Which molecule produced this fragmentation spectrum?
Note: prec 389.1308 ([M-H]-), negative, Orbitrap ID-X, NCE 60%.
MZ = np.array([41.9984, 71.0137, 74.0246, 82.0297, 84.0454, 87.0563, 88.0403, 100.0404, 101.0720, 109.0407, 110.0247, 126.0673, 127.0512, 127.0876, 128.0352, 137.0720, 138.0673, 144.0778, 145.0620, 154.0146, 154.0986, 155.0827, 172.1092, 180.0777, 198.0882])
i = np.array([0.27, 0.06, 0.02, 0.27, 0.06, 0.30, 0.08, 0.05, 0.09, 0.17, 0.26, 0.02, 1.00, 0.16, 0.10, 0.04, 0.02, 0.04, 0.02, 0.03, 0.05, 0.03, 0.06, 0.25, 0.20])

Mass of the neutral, [M-H]- basis: 389.1308 + 1.0073 = 390.1381 Da
Candidates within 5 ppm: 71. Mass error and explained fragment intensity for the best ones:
C14H22N4O9 -1.5 ppm, 100%
C10H18F4N8O4 -1.6 ppm, 100%
C15H23FN4O5S +1.9 ppm, 100%
Fragment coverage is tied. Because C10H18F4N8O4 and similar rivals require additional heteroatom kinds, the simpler C14H22N4O9 is chosen (-1.5 ppm; RDBE 6).
Taking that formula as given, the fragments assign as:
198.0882 C8H12N3O3-, loss of C6H9NO6
180.0777 C8H10N3O2-, loss of C6H11NO7
127.0512 C5H7N2O2-, loss of C9H14N2O7
110.0247 C5H4NO2-, loss of C9H17N3O7
87.0563 C3H7N2O-, loss of C11H14N2O8
82.0297 C4H4NO-, loss of C10H17N3O8
41.9984 CNO-, loss of C13H21N3O8; cyanate
Substructures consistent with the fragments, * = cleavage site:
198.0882 *NC(=O)C(CCC(*)=O)NC(=O)C(C)N
127.0512 *C(=O)C(*)NC(=O)C(C)N
87.0563 *NC(=O)C(C)N
Verdict: Epitalon, formula C14H22N4O9, SMILES CC(N)C(=O)NC(CCC(=O)O)C(=O)NC(CC(=O)O)C(=O)NCC(=O)O.
